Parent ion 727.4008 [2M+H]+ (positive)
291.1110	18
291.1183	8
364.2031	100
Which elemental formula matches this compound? C19H26FN3O3. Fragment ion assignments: 364.2031 C19H27FN3O3+. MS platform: Bruker timsTOF Pro 2. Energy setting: 20 eV. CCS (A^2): 268.7.
